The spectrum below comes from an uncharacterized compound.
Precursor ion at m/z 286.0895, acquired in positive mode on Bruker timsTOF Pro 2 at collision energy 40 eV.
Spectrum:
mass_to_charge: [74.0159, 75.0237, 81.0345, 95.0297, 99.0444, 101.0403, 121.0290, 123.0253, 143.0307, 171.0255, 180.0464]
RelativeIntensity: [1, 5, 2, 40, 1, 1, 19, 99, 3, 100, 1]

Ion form [M+H]+; neutral M computed as 286.0895 - 1.0073 = 285.0822.
Formula: C13H13F2NO4, +3.4 ppm, RDBE 7 (one of 32 candidates at 10 ppm).
Top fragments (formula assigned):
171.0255 C8H5F2O2+, loss of C5H9NO2
143.0307 C7H5F2O+, loss of C6H9NO3
Substructures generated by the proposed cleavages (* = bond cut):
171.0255 *C(=O)c1ccccc1OC(F)F
143.0307 *c1ccccc1OC(F)F
Thus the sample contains 1-({[2-(difluoromethoxy)phenyl]formamido}methyl)cyclopropane-1-carboxylic acid (C13H13F2NO4), drawn as O=C(NCC1(C(=O)O)CC1)c1ccccc1OC(F)F.
